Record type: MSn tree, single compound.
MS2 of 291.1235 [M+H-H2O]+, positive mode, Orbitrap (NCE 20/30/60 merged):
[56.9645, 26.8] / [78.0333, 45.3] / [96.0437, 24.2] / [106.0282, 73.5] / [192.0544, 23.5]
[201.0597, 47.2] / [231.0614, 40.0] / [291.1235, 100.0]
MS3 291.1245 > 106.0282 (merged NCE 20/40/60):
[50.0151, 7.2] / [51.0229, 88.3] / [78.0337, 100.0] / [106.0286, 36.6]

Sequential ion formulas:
C17H15N4O+ -(C11H11N3)-> C6H4NO+
Formula	C17H16N4O2
Class	Azoles / Pyrazoles
Smiles	Cc1c(NC(=O)c2cccnc2)c(=O)n(-c2ccccc2)n1C
Name	nifenazone
